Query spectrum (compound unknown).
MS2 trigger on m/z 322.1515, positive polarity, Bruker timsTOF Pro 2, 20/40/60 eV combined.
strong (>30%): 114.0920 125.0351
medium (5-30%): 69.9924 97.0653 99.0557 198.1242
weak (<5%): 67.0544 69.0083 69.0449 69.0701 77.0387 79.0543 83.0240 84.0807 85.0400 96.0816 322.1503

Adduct [M+H]+ -> M = 322.1515 - 1.0073 = 321.1442 Da
Candidates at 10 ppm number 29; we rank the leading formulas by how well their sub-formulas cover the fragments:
C14H19N5O4 +1.6 ppm, 100%
C11H20FN5O5 -1.9 ppm, 100%
C12H24N3O5P -3.5 ppm, 100%
C9H20ClN9O2 +4.3 ppm, 100%
Coverage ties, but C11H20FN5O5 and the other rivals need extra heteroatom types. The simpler C14H19N5O4 is right (+1.6 ppm; RDBE 8).
Fragment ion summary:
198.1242 C9H16N3O2+, loss of C5H4N2O2
125.0351 C5H5N2O2+, loss of C9H15N3O2
114.0920 C6H12NO+, loss of C8H8N4O3
99.0557 C4H7N2O+, loss of C10H13N3O3
97.0653 C6H9O+, loss of C8H11N5O3
Matched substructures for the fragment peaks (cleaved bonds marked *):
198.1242 *NC(c1nc(C)no1)C1CCOCC1
125.0351 *C(=O)Nc1cc(C)on1
114.0920 *NC(*)C1CCOCC1
99.0557 *Nc1cc(C)on1
Hence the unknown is Cc1noc(C(NC(=O)Nc2cc(C)on2)C2CCOCC2)n1, corresponding to C14H19N5O4.
